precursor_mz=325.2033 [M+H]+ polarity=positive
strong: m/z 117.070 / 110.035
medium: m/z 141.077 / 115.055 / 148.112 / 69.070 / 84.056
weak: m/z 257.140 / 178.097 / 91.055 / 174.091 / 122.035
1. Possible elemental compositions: C11H26ClFN8 (+2.2 ppm), C19H24N4O (+3.1 ppm), C9H22F2N10O (+4.4 ppm), C14H24F4N4 (+7.1 ppm), C12H21FN10 (+7.9 ppm); 23 CHNOPSFCl formulas within 10 ppm
2. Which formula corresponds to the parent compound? C19H24N4O
3. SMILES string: CC(C1CC1)n1cc(NC(=O)N(C)C2Cc3ccccc3C2)cn1
4. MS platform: Bruker timsTOF Pro 2
5. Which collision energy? 40 eV
6. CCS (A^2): 182.9
